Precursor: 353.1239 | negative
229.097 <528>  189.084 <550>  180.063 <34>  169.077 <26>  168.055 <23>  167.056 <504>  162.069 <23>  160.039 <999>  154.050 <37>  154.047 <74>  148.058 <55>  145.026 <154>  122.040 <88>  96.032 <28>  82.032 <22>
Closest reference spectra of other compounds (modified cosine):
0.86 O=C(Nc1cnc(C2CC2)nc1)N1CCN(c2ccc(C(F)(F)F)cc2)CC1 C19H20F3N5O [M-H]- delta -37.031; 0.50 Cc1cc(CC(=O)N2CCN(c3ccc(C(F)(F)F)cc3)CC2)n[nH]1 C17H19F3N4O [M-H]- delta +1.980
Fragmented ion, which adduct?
[M-H]-
Theoretical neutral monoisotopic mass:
354.1304
Chemical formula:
C16H17F3N4O2
Best-matching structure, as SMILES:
Cc1cc(NC(=O)N2CCN(c3ccc(C(F)(F)F)cc3)CC2)no1
MS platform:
Bruker timsTOF Pro 2
CE:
40 eV
Collision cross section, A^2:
188.3
